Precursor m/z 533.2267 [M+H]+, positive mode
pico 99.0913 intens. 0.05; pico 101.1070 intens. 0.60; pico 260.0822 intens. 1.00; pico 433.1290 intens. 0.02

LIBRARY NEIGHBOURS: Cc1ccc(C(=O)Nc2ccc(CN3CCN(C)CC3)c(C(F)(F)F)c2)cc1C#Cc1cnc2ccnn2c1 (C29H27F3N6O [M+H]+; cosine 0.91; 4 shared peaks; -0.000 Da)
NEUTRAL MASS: 532.2198
FORMULA: C29H27F3N6O
FRAGMENTS: 260.0822 C16H10N3O+, 101.1070 C5H13N2+, 99.0913 C5H11N2+
SMILES: Cc1ccc(C(=O)Nc2ccc(CN3CCN(C)CC3)c(C(F)(F)F)c2)cc1C#Cc1cnc2[nH]ncc2c1
INSTRUMENT: Orbitrap ID-X
COLLISION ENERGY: NCE 30%
